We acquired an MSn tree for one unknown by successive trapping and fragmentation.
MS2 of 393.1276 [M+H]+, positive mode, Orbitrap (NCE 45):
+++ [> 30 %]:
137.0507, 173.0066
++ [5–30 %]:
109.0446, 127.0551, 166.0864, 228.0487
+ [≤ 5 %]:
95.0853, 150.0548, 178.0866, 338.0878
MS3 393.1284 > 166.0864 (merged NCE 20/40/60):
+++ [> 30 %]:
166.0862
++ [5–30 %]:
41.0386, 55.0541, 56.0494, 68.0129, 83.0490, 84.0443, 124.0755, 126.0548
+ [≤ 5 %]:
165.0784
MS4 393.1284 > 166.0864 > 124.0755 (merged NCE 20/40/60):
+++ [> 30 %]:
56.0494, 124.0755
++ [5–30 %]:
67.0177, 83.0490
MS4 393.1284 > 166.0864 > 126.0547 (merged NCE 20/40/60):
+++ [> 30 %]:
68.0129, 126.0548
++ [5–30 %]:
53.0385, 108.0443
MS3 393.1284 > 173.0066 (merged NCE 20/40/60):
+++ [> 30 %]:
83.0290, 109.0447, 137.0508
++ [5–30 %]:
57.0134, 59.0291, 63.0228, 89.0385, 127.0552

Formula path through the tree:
C19H22FN2O4S+ -(C10H10FNO2S)-> C9H12NO2+ -(C2H2O)-> C7H10NO+
C19H22FN2O4S+ -(C10H10FNO2S)-> C9H12NO2+ -(C3H4)-> C6H8NO2+
C19H22FN2O4S+ -(C12H16N2O2)-> C7H6FO2S+
formula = C19H21FN2O4S
smiles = Cc1cc(S(=O)(=O)N2CC(Oc3cc(C)n(C4CC4)c(=O)c3)C2)ccc1F
